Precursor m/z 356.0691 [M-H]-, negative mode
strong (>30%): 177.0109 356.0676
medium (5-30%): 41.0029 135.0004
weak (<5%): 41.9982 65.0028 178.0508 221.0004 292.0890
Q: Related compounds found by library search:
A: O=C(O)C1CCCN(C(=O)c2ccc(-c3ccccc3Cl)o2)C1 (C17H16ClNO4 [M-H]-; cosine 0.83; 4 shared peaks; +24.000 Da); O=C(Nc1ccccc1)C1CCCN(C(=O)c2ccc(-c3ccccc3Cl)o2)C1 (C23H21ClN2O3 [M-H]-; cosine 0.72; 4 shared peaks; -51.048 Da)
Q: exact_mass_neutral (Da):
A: 357.0768
Q: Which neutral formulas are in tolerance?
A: C9H14ClF2N7O4 (0.0 ppm), C8H14F3N9S2 (-0.5 ppm), C11H20ClN3O6S (+0.7 ppm), C19H16ClNO4 (-1.1 ppm), C11H21FN3O3PS2 (+5.0 ppm); 58 CHNOPSFCl formulas within 5 ppm
Q: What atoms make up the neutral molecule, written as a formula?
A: C19H16ClNO4
Q: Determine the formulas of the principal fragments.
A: 177.0109 C10H6ClO-
Q: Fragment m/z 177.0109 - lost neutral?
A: C9H9NO3
Q: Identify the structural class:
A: Benzene and substituted derivatives / Anilides
Q: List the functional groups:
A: amide; methoxy; benzene ring; furan; aryl chloride
Q: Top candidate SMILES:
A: COc1cc(NC(=O)c2ccc(-c3ccc(Cl)cc3)o2)cc(OC)c1
Q: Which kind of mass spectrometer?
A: Orbitrap ID-X
Q: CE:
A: NCE 20/30/60 merged
